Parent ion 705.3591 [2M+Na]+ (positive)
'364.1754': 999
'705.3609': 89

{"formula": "C18H23N5O2", "instrument": "Bruker timsTOF Pro 2", "collision_energy": "20 eV", "ccs": "264.1"}
